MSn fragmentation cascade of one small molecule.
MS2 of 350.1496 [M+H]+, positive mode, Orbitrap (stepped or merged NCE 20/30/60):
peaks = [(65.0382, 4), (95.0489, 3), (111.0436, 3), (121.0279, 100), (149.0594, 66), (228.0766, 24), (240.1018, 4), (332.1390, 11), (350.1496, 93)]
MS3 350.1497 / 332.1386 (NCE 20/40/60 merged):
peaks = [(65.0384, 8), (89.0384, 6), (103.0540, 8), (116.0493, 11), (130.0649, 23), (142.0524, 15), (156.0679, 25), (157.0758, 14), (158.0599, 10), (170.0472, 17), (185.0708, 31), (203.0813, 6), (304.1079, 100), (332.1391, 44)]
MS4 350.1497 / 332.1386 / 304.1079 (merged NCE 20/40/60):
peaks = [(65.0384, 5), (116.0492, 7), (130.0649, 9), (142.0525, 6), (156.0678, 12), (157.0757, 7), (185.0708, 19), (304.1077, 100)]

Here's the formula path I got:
C20H20N3O3+, minus H2O gives C20H18N3O2+, minus C2H4 gives C18H14N3O2+
Composition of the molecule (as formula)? C20H19N3O3. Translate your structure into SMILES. CCOc1ccc(C(=O)Nc2ccc(Oc3ccc(C)nn3)cc2)cc1.
